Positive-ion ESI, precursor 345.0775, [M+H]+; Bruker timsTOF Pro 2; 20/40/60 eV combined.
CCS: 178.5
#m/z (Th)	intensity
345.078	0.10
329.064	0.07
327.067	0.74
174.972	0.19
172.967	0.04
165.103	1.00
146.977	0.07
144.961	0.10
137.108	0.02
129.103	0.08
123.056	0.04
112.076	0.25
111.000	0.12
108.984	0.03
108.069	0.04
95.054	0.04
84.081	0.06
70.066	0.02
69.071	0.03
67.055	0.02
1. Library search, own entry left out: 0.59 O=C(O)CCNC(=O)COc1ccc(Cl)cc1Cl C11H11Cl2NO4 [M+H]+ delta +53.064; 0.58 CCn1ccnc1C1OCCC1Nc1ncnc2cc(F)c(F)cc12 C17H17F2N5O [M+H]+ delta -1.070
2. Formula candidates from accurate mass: C15H18Cl2N2O3 (+2.3 ppm), C20H13N2O2P (-3.6 ppm), C11H19ClF5O2P (-8.5 ppm); 116 CHNOPSFCl formulas within 10 ppm
3. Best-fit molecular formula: C15H18Cl2N2O3
4. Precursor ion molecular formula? C15H19Cl2N2O3+
5. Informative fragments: 84.081 = tetrahydropyridinium (piperidine type)
6. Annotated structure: O=C1CCCC(CNC(=O)CCOc2cc(Cl)ccc2Cl)N1
